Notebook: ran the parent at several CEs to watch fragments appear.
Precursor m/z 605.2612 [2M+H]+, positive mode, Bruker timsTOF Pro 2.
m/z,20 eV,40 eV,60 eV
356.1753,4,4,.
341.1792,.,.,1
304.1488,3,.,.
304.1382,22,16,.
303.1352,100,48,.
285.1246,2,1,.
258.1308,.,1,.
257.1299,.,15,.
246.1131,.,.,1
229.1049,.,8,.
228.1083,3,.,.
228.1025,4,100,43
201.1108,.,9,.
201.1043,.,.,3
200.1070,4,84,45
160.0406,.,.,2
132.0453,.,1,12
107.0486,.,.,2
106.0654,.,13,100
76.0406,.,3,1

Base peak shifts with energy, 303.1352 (C16H19N2O4+) first, then 106.0654 (C7H8N+) at the top of the ramp.
What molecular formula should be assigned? C16H18N2O4
SMILES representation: O=C(O)CNC(=O)Cc1ccc(NC(=O)C2CC=CC2)cc1
